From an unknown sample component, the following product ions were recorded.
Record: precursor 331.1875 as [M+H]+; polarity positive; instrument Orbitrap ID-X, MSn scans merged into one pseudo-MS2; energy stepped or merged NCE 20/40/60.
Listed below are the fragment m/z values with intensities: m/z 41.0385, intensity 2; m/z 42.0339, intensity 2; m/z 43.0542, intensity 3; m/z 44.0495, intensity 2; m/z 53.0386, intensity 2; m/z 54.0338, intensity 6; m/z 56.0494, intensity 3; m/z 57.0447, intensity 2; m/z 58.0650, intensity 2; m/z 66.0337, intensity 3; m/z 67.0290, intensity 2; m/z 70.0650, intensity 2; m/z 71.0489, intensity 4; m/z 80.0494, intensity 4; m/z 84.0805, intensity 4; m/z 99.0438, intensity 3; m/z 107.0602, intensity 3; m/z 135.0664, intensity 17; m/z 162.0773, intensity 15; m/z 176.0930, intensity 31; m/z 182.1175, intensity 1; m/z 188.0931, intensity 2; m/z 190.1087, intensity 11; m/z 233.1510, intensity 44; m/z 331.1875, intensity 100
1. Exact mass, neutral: 330.1804
2. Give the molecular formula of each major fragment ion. 233.1510 C11H17N6+, 190.1087 C9H12N5+, 176.0930 C8H10N5+, 162.0773 C7H8N5+, 135.0664 C6H7N4+, 84.0805 C5H10N+, 71.0489 C4H7O+, 54.0338 C3H4N+
3. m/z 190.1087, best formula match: C9H12N5+
4. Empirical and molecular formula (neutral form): C16H22N6O2
5. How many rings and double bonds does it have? 9
6. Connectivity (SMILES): Cc1nnc2ccc(N3CCCN(C(=O)C4CCOC4)CC3)nn12
